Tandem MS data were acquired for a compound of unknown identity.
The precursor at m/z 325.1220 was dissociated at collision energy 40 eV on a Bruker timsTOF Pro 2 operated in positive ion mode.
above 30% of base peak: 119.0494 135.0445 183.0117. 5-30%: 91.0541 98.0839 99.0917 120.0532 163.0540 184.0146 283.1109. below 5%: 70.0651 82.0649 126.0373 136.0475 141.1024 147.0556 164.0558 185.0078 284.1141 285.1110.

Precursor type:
[M+H]+
Calc. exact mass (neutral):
324.1144
Annotated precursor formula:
C15H21N2O4S+
Which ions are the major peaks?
283.1109 C13H19N2O3S+, 183.0117 C8H7O3S+, 119.0494 C8H7O+, 99.0917 C5H11N2+, 91.0541 C7H7+
Suggest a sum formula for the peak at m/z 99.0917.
C5H11N2+
In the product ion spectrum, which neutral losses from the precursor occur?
C2H2O (ketene) to 283.1109
Key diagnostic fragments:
91.0541 = benzyl/tropylium
Elemental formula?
C15H20N2O4S
RDBE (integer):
7
Structural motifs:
amide; sulfonamide; benzene ring
Propose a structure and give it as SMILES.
CC(=O)N1CCCN(S(=O)(=O)c2ccc3c(c2)CCO3)CC1
